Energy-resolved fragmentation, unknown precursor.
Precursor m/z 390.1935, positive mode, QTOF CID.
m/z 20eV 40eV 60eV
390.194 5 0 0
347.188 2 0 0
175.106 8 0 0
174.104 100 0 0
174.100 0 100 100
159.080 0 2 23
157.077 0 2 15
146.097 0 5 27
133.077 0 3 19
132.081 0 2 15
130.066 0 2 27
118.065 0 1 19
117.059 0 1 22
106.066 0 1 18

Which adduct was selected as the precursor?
[M+H]+
Label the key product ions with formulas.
174.104 C10H12N3+; 159.080 C11H11O+; 157.077 C10H9N2+; 146.097 C10H12N+; 133.077 C8H9N2+; 132.081 C9H10N+; 130.066 C9H8N+; 118.065 C8H8N+
Formula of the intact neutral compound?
C22H23N5O2
2D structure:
c1(N2CCCC2=O)cccc(CNC(=O)Nc2nn(C)cc2-c2ccccc2)c1
